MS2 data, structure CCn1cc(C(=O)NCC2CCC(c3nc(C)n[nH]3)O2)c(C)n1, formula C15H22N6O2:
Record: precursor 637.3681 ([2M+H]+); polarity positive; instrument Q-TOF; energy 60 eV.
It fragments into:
strong (>30%): 137.072 [C7H9N2O+]
medium (5-30%): 166.097 [C8H12N3O+] 209.104 [C9H13N4O2+] 319.188 [C15H23N6O2+]
weak (<5%): 109.039 [C5H5N2O+] 148.089 [C8H10N3+] 165.113 [C8H13N4+]
